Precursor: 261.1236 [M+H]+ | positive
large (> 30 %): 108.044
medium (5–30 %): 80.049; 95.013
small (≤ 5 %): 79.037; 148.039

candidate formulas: C14H16N2O3 (+0.9 ppm), C12H21O4P (-5.5 ppm), C7H13FN8O2 (+6.8 ppm), C8H18F2N2O5 (-7.9 ppm); 18 CHNOPSFCl formulas within 10 ppm
formula: C14H16N2O3
smiles: CC(C)Oc1ncccc1CNC(=O)c1ccoc1
instrument: Bruker timsTOF Pro 2
collision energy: 40 eV
ccs: 158.5
